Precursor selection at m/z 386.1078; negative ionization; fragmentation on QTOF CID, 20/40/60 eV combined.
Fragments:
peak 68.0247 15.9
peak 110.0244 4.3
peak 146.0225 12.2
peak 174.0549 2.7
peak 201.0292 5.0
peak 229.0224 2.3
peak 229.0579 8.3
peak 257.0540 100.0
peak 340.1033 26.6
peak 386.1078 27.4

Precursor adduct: [M+HCOO]-. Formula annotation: C14H14F3N5O2. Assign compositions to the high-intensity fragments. 340.1033 C14H13F3N5O2-; 257.0540 C11H8F3N2O2-; 68.0247 C2H2N3-. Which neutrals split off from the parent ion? CH2O2 (formic acid from the adduct) to 340.1033. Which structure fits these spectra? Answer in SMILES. O=C(c1ccc(C(F)(F)F)cn1)N1CCC(O)(Cn2ccnn2)C1.
